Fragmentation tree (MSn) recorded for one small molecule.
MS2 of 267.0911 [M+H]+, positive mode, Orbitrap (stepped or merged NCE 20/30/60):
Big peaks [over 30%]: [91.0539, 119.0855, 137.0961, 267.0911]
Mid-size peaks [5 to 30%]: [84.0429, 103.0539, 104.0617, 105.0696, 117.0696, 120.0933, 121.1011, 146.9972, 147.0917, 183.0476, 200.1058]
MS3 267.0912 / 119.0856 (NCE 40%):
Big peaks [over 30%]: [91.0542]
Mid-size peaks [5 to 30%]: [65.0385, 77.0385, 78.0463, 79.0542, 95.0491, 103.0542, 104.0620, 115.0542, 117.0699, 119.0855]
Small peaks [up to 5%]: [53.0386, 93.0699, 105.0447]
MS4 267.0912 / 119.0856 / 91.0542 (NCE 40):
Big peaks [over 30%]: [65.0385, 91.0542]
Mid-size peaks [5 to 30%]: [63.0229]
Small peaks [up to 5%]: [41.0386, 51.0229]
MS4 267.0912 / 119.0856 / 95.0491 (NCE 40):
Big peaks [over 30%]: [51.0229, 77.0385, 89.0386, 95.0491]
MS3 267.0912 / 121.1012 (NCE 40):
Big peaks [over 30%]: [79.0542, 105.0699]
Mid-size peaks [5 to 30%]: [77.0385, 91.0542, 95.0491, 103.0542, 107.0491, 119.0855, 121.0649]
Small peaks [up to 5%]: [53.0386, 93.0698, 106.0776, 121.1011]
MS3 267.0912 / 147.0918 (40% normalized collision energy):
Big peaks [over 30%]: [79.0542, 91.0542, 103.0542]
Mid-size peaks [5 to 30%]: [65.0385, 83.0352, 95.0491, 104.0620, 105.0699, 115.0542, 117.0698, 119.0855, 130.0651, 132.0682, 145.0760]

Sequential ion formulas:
C11H15N4O2S+, minus C2H4N4O2S gives C9H11+, minus C2H4 gives C7H7+
C11H15N4O2S+, minus C2H2N4O2S gives C9H13+
State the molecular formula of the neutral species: C11H14N4O2S
Proposed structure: Cc1cc(C)c(S(=O)(=O)Nc2ncn[nH]2)c(C)c1
